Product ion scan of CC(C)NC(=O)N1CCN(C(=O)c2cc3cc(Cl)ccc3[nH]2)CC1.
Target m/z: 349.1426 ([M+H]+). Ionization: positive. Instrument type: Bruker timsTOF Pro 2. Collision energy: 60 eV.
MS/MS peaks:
strong (>30%): 87.093 [C4H11N2+] 123.001 150.012 [C8H5ClN+] 178.006 [C9H5ClNO+]
